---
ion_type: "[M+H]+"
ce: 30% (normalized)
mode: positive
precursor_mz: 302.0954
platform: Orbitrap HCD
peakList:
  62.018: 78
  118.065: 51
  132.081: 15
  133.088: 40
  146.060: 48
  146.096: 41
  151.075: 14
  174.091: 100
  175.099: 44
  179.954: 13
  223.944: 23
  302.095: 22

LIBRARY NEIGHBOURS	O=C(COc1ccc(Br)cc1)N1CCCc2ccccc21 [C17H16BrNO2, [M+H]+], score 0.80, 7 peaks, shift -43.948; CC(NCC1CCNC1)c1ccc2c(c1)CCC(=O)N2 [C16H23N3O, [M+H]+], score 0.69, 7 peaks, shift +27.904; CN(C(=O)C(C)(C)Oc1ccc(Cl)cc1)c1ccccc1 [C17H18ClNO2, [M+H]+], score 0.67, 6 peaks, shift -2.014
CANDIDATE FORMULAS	C13H17FNO4P (+0.7 ppm), C12H19ClF3NS (+0.8 ppm), C12H13F2N3O4 (+2.4 ppm), C11H18ClF2NO4 (-3.7 ppm), C17H16ClNO2 (+3.9 ppm); 22 CHNOPSFCl formulas within 5 ppm
FORMULA	C17H16ClNO2
RDBE	10
GROUPS	amide; benzene ring; aryl chloride
SMILES	O=C(COc1ccccc1Cl)N1CCCc2ccccc21
